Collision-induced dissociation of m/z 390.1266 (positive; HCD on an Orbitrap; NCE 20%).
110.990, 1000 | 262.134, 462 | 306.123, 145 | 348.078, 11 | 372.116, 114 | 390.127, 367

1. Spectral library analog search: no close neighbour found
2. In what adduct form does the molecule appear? [M+H]+
3. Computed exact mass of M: 389.1198
4. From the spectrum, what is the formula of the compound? C22H19N3O2S
5. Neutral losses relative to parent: H2O (water) to 372.116
6. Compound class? Benzenoids > Benzene and substituted derivatives > Anilides
7. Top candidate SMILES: CC(C)c1ccc(NC(=O)c2cccs2)c(-c2nc3ccccc3[nH]c2=O)c1
